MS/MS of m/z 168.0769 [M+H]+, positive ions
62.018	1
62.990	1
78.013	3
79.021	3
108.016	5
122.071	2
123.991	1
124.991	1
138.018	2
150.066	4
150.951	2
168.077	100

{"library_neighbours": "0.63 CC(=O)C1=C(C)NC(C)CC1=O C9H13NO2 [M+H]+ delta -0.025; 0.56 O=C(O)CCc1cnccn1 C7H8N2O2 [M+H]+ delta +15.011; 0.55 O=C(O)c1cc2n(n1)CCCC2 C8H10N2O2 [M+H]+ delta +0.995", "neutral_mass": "167.0695", "candidate_formulas": "C7H9N3O2 (+0.9 ppm)", "formula": "C7H9N3O2", "smiles": "O=C(O)C1CCc2nncn2C1", "instrument": "Orbitrap ID-X", "collision_energy": "20% (normalized)"}
